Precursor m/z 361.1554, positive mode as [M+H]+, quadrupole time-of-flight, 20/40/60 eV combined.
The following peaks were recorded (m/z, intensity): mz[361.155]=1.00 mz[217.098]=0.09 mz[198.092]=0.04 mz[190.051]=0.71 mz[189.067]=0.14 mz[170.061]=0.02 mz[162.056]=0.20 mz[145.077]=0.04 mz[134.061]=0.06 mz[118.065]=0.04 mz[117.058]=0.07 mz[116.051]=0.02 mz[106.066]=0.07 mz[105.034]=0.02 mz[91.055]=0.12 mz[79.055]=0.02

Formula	C22H20N2O3
Name	N-ethyl-N-(naphthalen-1-yl)-3-(2-oxo-1,3-oxazolidin-3-yl)benzamide
Smiles	c1cc(N(CC)C(=O)c2cccc(N3CCOC3=O)c2)c2ccccc2c1
